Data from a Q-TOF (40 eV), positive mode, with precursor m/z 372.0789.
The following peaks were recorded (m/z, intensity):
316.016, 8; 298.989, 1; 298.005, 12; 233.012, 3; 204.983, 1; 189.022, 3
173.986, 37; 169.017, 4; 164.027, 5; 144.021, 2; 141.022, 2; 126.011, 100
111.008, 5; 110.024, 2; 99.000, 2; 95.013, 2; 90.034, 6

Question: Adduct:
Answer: [M+H]+
Question: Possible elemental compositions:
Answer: C15H18ClN3O4S (+2.6 ppm), C11H8F3N9O3 (+3.8 ppm), C9H18Cl2F3N5O3 (-6.1 ppm); 142 CHNOPSFCl formulas within 10 ppm
Question: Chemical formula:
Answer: C15H18ClN3O4S
Question: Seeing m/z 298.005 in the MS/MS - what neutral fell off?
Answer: C4H10O
Question: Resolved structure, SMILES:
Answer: CC(C)(C)NS(=O)(=O)c1ccc(C(=O)NCc2ncccc2Cl)o1
Question: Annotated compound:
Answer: 5-(tert-butylsulfamoyl)-N-[(3-chloropyridin-2-yl)methyl]furan-2-carboxamide
